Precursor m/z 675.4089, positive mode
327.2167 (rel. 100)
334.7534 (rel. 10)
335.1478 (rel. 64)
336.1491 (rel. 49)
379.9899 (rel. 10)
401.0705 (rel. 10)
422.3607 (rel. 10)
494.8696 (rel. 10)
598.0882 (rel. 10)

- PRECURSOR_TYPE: [2M+Na]+
- Suggest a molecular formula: C19H26N4O
- MS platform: Bruker timsTOF Pro 2
- Collision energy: 60 eV
- Collision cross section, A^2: 252.1
